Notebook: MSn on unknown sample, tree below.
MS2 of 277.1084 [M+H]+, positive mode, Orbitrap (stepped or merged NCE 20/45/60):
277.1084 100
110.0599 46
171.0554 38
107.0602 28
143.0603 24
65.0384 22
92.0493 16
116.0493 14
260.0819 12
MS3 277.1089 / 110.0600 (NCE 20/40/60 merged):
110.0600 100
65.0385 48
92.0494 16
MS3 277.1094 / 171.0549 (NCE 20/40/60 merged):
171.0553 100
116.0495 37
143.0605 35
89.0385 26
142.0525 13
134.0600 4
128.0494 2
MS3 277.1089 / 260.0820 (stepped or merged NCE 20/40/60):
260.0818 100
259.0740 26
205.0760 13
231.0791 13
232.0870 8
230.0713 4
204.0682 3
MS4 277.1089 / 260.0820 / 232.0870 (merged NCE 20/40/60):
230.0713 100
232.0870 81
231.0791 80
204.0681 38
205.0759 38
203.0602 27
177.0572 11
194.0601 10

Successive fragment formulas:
C16H13N4O+, minus H3N gives C16H10N3O+, minus CO gives C15H10N3+
Formula: C16H12N4O
Smiles: O=c1c2[nH]c3ccccc3c2cnn1Cc1ccccn1
